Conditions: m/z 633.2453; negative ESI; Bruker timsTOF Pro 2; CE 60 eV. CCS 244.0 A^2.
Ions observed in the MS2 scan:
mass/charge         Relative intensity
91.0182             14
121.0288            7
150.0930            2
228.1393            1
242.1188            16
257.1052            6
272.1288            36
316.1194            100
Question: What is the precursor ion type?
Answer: [2M-H]-
Question: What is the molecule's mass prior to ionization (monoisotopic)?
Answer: 317.1263
Question: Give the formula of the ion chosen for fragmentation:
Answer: C34H37N2O10-
Question: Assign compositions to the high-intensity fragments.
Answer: 316.1194 C17H18NO5-, 272.1288 C16H18NO3-, 242.1188 C15H16NO2-, 121.0288 C7H5O2-, 91.0182 C6H3O-
Question: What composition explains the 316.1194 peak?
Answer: C17H18NO5-
Question: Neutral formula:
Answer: C17H19NO5
Question: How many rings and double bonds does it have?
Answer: 9
Question: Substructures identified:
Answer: carboxylic acid, amide, benzene ring, piperidine
Question: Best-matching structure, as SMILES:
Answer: O=C(O)C1CCN(C(=O)c2cccc3c2OCO3)C2CCCC12
